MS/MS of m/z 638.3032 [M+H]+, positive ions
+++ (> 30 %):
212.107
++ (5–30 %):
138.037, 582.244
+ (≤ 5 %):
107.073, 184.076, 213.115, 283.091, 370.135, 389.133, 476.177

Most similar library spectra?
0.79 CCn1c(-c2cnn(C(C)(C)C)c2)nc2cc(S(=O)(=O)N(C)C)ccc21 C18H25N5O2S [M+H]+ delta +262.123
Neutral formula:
C38H43N3O4S
Formula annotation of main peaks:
582.244 C34H36N3O4S+, 212.107 C14H14NO+
RDBE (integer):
19
Best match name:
Fiboflapon
Annotation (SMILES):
CCOc1ccc(-c2ccc(Cn3c(CC(C)(C)C(=O)O)c(SC(C)(C)C)c4cc(OCc5ccc(C)cn5)ccc43)cc2)cn1
Instrument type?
Orbitrap ID-X
Collision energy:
NCE 30
